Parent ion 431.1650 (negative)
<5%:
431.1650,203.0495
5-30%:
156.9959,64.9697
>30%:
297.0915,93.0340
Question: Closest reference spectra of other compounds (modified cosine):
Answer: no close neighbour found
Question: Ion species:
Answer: [M-H]-
Question: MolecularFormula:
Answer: C22H28N2O5S
Question: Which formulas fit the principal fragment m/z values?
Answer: 297.0915 C13H17N2O4S-, 93.0340 C6H5O-, 64.9697 HO2S-
Question: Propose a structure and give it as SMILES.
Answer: COc1ccc(CCS(=O)(=O)NCC2CCN(C(=O)Oc3ccccc3)CC2)cc1
Question: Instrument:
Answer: Orbitrap ID-X
Question: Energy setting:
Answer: 20% (normalized)
